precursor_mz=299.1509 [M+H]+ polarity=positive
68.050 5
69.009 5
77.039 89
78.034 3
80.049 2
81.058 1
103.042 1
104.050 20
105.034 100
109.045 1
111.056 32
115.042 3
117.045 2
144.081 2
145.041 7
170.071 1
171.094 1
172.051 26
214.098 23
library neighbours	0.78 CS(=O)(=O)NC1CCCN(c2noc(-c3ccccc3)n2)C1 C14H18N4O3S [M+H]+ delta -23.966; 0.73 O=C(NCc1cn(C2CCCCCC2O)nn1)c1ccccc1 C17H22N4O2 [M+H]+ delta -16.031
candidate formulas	C16H18N4O2 (+2.2 ppm), C11H19ClN8 (+5.0 ppm), C10H23ClN4O4 (+9.5 ppm); 28 CHNOPSFCl formulas within 10 ppm
formula	C16H18N4O2
fragments	214.098 C12H12N3O+; 172.051 C9H6N3O+; 145.041 C8H5N2O+; 111.056 C5H7N2O+; 105.034 C7H5O+; 104.050 C7H6N+; 77.039 C6H5+; 69.009 C2HN2O+
name	N-cyclopropyl-1-(5-phenyl-1,2,4-oxadiazol-3-yl)pyrrolidine-2-carboxamide
smiles	O=C(NC1CC1)C1CCCN1c1noc(-c2ccccc2)n1
instrument	Bruker timsTOF Pro 2
collision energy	60 eV
ccs	171.0
